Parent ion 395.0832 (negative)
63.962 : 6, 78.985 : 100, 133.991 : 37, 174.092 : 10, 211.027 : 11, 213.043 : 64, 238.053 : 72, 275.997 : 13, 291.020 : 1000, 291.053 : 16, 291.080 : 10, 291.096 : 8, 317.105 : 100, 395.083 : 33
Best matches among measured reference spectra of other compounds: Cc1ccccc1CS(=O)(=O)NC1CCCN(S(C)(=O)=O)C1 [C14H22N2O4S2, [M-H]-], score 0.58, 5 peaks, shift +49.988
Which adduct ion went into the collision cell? [M-H]-
Candidate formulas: C18H21ClN2O4S (-1.5 ppm), C18H18ClF5O2 (-2.7 ppm), C12H26Cl2N2O6S (+4.1 ppm), C16H20ClF3N2O2S (+4.7 ppm); 104 CHNOPSFCl formulas within 5 ppm
Which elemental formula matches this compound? C18H21ClN2O4S
Translate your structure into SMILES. COc1ccc(NC(=O)CN(CCc2ccccc2)S(C)(=O)=O)cc1Cl
Title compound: N-(3-chloro-4-methoxyphenyl)-2-[(methylsulfonyl)(2-phenylethyl)amino]acetamide
Instrument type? Orbitrap ID-X
CE: NCE 20
